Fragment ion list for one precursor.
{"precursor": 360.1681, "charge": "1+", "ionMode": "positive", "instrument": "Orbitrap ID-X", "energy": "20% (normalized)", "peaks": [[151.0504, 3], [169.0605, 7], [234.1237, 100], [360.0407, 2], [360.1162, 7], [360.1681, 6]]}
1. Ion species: [M+H]+
2. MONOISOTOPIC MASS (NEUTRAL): 359.1594
3. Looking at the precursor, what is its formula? C17H22N5O4+
4. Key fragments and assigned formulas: 234.1237 C12H16N3O2+; 151.0504 C7H7N2O2+
5. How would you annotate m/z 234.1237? C12H16N3O2+
6. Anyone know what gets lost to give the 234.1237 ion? C5H6N2O2
7. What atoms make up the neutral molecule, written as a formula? C17H21N5O4
8. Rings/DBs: 10
9. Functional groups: amide; methoxy; piperidine; pyrazole
10. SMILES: COc1cncc(OC2CCCN(C(=O)c3cc4n(n3)CCCO4)C2)n1
